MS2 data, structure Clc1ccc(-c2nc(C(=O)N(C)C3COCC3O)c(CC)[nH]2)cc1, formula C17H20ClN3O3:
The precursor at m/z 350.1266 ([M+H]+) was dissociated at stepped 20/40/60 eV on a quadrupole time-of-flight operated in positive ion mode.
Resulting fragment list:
118.0872   2, 138.0115   9, 150.0112   5, 178.0062   9, 205.0536   5, 233.0487   100, 251.0593   9, 350.1276   13
